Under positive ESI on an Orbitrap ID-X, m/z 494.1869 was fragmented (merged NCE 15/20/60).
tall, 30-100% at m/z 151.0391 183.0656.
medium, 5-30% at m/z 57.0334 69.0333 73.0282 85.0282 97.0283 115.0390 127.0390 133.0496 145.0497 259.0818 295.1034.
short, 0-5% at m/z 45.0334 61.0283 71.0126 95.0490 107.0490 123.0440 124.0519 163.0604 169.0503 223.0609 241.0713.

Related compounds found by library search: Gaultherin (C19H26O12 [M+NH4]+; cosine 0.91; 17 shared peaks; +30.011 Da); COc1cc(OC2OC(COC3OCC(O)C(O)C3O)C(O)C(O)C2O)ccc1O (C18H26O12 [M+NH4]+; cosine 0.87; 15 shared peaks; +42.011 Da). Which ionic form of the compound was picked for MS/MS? [M+NH4]+. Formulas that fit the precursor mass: C20H28O13 (+0.2 ppm), C20H33ClF3O3PS (+0.4 ppm), C21H23F2N6O3P (-1.4 ppm), C14H29FN6O7S2 (+1.6 ppm), C23H27ClFN4O2P (-2.8 ppm); 175 CHNOPSFCl formulas within 5 ppm. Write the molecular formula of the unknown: C20H28O13. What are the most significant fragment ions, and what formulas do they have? 183.0656 C9H11O4+; 151.0391 C8H7O3+; 115.0390 C5H7O3+; 85.0282 C4H5O2+; 73.0282 C3H5O2+. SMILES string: COC(=O)c1ccc(OC)cc1OC1OC(COC2OCC(O)C(O)C2O)C(O)C(O)C1O. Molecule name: Primeverin.
